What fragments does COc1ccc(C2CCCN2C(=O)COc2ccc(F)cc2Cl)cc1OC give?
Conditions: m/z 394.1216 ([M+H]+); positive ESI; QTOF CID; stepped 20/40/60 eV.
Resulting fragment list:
INTENSE:
160.0887 / 191.1073 / 256.0540 [C12H12ClFNO2+]
MODERATE:
121.0653 [C8H9O+] / 145.0653 [C10H9O+] / 151.0760 / 159.0012 [C7H5ClFO+] / 159.0809 [C11H11O+] / 161.0602 [C10H9O2+] / 176.0837 / 228.0593 [C11H12ClFNO+] / 394.1225 [C20H22ClFNO4+]
Collision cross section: 189.1
